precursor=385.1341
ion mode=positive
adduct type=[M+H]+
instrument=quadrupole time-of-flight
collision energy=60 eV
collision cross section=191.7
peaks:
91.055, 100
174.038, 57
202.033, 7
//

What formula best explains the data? C19H20N4O3S
Product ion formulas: 202.033 C11H8NOS+, 174.038 C10H8NS+, 91.055 C7H7+
Suggested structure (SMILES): COC1CC(c2nnc(C)o2)N(C(=O)c2cnc(Cc3ccccc3)s2)C1
